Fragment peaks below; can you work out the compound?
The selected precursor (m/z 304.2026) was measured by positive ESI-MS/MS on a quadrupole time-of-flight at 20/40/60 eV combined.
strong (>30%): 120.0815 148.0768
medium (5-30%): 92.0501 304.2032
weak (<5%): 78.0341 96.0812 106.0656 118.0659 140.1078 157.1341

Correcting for [M+H]+, the parent compound comes out at 304.2026 - 1.0073 = 303.1953 Da.
10 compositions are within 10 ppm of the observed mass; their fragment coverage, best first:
C17H25N3O2 +2.1 ppm, 100%
C12H26ClN7 +5.0 ppm, 54%
C10H22FN9O +7.2 ppm, 47%
Since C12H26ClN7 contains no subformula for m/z 140.1078, and C17H25N3O2 yields C8H14NO+, the latter is preferred.
Formula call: C17H25N3O2 | +2.1 ppm | RDBE 7
Assigned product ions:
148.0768 C9H10NO+, loss of C8H16N2O
120.0815 C8H10N+, loss of C9H16N2O2
92.0501 C6H6N+, loss of C11H20N2O2
Parts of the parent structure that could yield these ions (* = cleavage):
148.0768 *C(=O)CCCc1ccccn1
120.0815 *CCCc1ccccn1
92.0501 *Cc1ccccn1
The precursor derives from 3-{1-[4-(pyridin-2-yl)butanoyl]piperidin-3-yl}propanamide (C17H25N3O2), SMILES O=C(CCCc1ccccn1)N1CCCC(CCC(N)=O)C1.
